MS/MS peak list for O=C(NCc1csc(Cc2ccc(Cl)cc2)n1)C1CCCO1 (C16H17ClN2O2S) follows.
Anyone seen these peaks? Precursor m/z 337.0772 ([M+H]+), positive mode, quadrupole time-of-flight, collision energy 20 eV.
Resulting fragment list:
STRONG, > 30 %:
222.0144 [C11H9ClNS+], 337.0778 [C16H18ClN2O2S+]
MEDIUM, 5–30 %:
163.0755, 239.0405 [C11H12ClN2S+]
WEAK, ≤ 5 %:
71.0490 [C4H7O+]
Collision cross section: 175.5
